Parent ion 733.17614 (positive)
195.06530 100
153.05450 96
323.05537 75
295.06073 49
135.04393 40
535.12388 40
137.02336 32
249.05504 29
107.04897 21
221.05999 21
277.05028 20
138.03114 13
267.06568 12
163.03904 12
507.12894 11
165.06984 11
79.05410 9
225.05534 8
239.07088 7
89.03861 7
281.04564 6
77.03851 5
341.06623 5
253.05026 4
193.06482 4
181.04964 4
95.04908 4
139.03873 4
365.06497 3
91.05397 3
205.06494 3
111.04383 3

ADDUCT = [M+H]+
NEUTRAL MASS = 732.1690
FORMULA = C37H32O16
PRECURSOR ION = C37H33O16+
FRAGMENTS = 535.12388 C28H23O11+; 323.05537 C18H11O6+; 295.06073 C17H11O5+; 249.05504 C16H9O3+; 195.06530 C10H11O4+; 153.05450 C8H9O3+; 137.02336 C7H5O3+; 135.04393 C8H7O2+
CLASS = Phenylpropanoids and polyketides / 2-arylbenzofuran flavonoids
GROUPS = carboxylic acid; ester; phenol; methoxy; benzene ring
SMILES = COC(=O)C(Cc1ccc(O)c(O)c1)OC(=O)C=Cc1ccc(O)c2c1C(C(=O)OC(Cc1ccc(O)c(O)c1)C(=O)O)C(c1ccc(O)c(O)c1)O2
NAME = 9'-Methyl lithospermate B
INSTRUMENT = Orbitrap ID-X, MSn scans merged into one pseudo-MS2
COLLISION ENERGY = NCE 15/20/40/60 merged
